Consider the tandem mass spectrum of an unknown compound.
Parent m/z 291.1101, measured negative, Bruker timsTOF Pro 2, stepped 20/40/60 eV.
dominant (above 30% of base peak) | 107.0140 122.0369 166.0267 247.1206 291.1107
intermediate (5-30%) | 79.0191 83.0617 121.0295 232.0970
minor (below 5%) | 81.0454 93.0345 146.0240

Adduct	[M-H]-
Neutral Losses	CO2 (carbon dioxide) to 247.1206
Formula	C13H16N4O4
Smiles	CCCn1nnnc1COc1ccc(C(=O)O)cc1OC
